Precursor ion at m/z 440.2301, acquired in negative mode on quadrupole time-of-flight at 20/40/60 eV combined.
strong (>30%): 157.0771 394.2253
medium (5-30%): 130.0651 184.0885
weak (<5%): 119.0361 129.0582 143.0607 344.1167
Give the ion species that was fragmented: [M+HCOO]-. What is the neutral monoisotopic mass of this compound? 395.2321. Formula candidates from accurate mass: C22H29N5O2 (-0.6 ppm), C25H33NOS (+9.1 ppm), C19H39ClNO3P (-9.4 ppm), C17H29N7O4 (+9.6 ppm); 37 CHNOPSFCl formulas within 10 ppm. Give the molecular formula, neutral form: C22H29N5O2. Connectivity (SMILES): O=C(NC1CCN(CC2CCOC2)CC1)N1Cc2cnn(-c3ccccc3)c2C1. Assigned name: N-{1-[(oxolan-3-yl)methyl]piperidin-4-yl}-1-phenyl-1H,4H,5H,6H-pyrrolo[3,4-c]pyrazole-5-carboxamide.
